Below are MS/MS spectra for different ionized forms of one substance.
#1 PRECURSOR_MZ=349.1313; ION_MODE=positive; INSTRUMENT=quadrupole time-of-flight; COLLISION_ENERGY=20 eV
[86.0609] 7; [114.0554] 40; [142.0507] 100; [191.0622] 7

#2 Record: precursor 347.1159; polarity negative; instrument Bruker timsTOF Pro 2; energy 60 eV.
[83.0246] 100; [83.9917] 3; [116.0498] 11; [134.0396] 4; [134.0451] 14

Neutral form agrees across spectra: 348.1240 from 349.1313 as [M+H]+, 348.1232 from 347.1159 as [M-H]-.
Question: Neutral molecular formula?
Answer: C16H17FN4O4
Question: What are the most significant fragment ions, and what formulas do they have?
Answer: from the [M+H]+ precursor, 191.0622 C10H8FN2O+; 114.0554 C5H8NO2+; 86.0609 C4H8NO+
Question: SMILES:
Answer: C1COCC(=O)N1CC(=O)NC(c1noc(C)n1)c1ccccc1F
